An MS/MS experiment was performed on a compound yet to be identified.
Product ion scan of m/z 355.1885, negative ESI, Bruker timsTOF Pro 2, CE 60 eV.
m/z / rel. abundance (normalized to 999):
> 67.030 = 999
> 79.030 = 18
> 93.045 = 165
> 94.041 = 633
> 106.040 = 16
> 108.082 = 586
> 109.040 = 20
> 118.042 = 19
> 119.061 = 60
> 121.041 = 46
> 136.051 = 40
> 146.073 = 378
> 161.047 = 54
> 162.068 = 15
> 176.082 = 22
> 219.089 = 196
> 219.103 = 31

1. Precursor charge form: [M-H]-
2. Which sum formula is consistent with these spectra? C18H24N6O2
3. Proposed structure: O=C(NC1CCOCC1Nc1ccncn1)c1ccnn1C1CCCC1
